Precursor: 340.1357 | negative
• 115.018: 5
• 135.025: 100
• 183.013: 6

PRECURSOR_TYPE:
[M-H]-
Neutral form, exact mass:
341.1427
Formulas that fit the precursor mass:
C20H20FNO3 (+0.7 ppm), C11H23N3O9 (-1.3 ppm), C10H18F3N7O3 (+1.9 ppm), C13H25FNO6P (+7.7 ppm), C12H21F2N3O6 (+9.2 ppm); 50 CHNOPSFCl formulas within 10 ppm
Formula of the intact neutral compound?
C20H20FNO3
Structure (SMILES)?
Cc1ccc(CC(CO)CNC(=O)c2cc3cccc(F)c3o2)cc1
MS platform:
Bruker timsTOF Pro 2
CE:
60 eV
Collision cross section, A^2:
199.3
